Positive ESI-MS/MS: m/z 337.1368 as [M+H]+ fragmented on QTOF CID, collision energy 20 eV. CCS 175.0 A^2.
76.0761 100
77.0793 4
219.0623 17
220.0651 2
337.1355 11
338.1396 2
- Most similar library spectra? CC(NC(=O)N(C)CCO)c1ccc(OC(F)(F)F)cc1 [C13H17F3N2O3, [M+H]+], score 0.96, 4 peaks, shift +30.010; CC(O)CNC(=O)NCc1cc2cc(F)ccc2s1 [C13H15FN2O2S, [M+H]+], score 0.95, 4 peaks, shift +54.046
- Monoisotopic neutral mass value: 336.1285
- Candidate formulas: C8H20F3N6O3P (+2.6 ppm), C17H18F2N2O3 (+2.9 ppm), C10H23F3N4OS2 (+8.9 ppm), C22H18F2O (-9.1 ppm); 64 CHNOPSFCl formulas within 10 ppm
- What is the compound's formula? C17H18F2N2O3
- Precursor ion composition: C17H19F2N2O3+
- Assign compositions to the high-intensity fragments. 219.0623 C13H9F2O+; 76.0761 C3H10NO+
- Functional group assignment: alcohol; urea; benzene ring; aryl fluoride
- Give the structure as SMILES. CC(CO)NC(=O)NCc1ccc(Oc2ccccc2F)c(F)c1
